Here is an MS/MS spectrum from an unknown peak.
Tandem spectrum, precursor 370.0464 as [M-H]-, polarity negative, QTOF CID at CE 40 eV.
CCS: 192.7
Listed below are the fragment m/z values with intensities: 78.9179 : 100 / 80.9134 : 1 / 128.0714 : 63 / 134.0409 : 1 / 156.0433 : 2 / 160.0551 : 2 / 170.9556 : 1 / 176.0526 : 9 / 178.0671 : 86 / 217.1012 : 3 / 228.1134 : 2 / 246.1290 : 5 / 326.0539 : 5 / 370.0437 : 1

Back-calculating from [M-H]-, 370.0464 + 1.0073 yields a neutral mass of 371.0537 Da.
Allowing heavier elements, C16H19BrFNO3 fits at +1.2 ppm (RDBE 7).
Assign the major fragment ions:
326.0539 C15H18BrFNO-, loss of carbon dioxide (CO2)
246.1290 C15H17FNO-, loss of CHBrO2
178.0671 C10H9FNO-, loss of C6H9BrO2
128.0714 C6H10NO2-, loss of C10H8BrFO
78.9179 Br-, loss of C16H18FNO3; bromide
Candidate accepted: CC(Cc1ccc(F)c(Br)c1)C(=O)N1CCCC(C(=O)O)C1, C16H19BrFNO3.
